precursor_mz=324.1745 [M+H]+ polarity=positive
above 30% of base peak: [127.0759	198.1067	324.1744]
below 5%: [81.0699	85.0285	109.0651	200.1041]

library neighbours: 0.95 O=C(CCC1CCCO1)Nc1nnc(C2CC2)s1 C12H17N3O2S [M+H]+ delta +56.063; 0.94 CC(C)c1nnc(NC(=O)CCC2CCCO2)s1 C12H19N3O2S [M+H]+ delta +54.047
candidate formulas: C16H25N3O2S (+1.5 ppm), C15H27ClFNO3 (+2.7 ppm), C13H23F2N3O4 (+4.8 ppm), C8H21F4N7O2 (-6.4 ppm), C12H21N9S (+9.8 ppm); 28 CHNOPSFCl formulas within 10 ppm
formula: C16H25N3O2S
fragments: 198.1067 C9H16N3S+, 127.0759 C7H11O2+, 85.0285 C4H5O2+
smiles: C(CC(=O)Nc1nnc(CC2CCCCC2)s1)C1CCCO1
instrument: Bruker timsTOF Pro 2
collision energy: 20 eV
ccs: 181.5
